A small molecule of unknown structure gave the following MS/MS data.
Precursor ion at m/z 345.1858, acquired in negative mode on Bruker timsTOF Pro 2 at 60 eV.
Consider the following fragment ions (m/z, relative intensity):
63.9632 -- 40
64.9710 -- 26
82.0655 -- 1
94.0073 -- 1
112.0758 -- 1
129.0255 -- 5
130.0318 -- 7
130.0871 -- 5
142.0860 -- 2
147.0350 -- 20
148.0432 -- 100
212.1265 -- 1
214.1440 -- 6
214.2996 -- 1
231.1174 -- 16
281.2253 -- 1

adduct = [M-H]-
neutral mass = 346.1926
precursor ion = C16H29N2O4S-
fragments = 231.1174 C10H19N2O2S-; 148.0432 C5H10NO2S-; 147.0350 C5H9NO2S-; 64.9710 HO2S-; 63.9632 O2S-
formula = C16H30N2O4S
rdbe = 3
groups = carboxylic acid, tertiary amine, sulfonamide, piperidine
smiles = CC(C)(CCN1CCCC(S(=O)(=O)NC2CCCC2)C1)C(=O)O
name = 4-[3-(cyclopentylsulfamoyl)piperidin-1-yl]-2,2-dimethylbutanoic acid
